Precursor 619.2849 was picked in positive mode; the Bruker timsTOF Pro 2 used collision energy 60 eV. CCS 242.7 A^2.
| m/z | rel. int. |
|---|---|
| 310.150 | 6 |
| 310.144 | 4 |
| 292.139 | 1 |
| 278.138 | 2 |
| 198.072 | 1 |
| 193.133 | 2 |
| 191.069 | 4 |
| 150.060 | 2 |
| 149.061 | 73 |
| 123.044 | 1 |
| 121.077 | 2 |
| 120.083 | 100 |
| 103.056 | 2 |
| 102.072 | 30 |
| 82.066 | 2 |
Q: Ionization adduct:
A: [2M+H]+
Q: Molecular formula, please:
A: C16H20FNO4
Q: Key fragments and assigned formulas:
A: 191.069 C11H11O3+, 120.083 C5H11FNO+, 102.072 C5H9FN+
Q: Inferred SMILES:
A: C1(F)CC(CO)N(C(=O)CCc2ccc3c(c2)OCCO3)C1
